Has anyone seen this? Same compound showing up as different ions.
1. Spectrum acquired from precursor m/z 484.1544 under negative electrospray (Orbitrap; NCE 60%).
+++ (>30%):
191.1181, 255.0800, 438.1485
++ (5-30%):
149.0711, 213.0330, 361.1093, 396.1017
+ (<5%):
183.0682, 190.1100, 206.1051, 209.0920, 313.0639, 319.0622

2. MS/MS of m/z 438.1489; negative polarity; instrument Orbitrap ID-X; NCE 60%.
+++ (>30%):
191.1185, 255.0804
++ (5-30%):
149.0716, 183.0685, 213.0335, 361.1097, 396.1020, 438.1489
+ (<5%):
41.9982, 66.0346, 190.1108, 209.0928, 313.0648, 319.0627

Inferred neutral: 439.1562 from 484.1544 as [M+HCOO]-; 439.1562 from 438.1489 as [M-H]-
Question: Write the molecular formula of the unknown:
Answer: C23H25N3O4S
Question: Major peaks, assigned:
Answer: from the [M-H]- precursor, 396.1020 C20H18N3O4S-; 255.0804 C11H15N2O3S-; 213.0335 C8H9N2O3S-; 191.1185 C11H15N2O-; 149.0716 C8H9N2O-
Question: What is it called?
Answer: 1-OXO-N-(4-PHENOXYPHENYL)-2-(PROPAN-2-YL)-1H,2H,3H,4H,5H-PYRROLO[1,2-A][1,4]DIAZEPINE-8-SULFONAMIDE
Question: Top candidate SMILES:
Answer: CC(C)N1CCCn2cc(S(=O)(=O)Nc3ccc(Oc4ccccc4)cc3)cc2C1=O
